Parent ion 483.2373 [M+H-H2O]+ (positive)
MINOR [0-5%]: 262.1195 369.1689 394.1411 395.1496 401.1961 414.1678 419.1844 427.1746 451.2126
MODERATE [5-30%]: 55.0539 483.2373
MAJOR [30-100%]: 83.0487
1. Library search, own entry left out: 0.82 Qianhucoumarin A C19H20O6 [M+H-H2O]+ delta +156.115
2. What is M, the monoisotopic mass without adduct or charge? 500.2410
3. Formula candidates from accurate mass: C30H33FN4S (-0.8 ppm), C28H36O8 (-0.9 ppm), C31H39Cl2F (-1.4 ppm), C29H32N4O4 (-3.5 ppm), C23H46Cl2N2OS2 (-4.5 ppm); 118 CHNOPSFCl formulas within 5 ppm
4. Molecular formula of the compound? C28H36O8
5. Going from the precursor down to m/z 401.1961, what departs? C5H6O
6. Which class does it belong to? Tannins
7. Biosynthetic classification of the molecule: Shikimates and Phenylpropanoids / Lignans
8. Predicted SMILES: CC1(O)Cc2cc(OC)c(OC)c(OC)c2-c2c(cc(OC)c(OC)c2OC(=O)C(C)=CC)CC1C
9. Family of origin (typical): Schisandraceae
10. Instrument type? Orbitrap ID-X
11. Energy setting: NCE 20%
